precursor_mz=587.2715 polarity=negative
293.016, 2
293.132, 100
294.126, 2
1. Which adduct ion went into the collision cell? [2M-H]-
2. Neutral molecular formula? C15H22N2O2S
3. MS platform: Bruker timsTOF Pro 2
4. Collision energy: 20 eV
